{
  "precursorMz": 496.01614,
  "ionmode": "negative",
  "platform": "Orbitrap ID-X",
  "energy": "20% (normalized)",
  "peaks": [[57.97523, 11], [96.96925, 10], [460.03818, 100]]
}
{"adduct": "[M+Cl]-", "formula": "C18H15N5O6S2", "rdbe": "14", "class": "Benzenoids > Benzene and substituted derivatives > Benzenesulfonamides", "smiles": "N(c1nccnc1OC)S(=O)(=O)c1ccc(NC(=O)C=Cc2ccc([N+](=O)[O-])s2)cc1", "name": "Necrosulfonamide"}
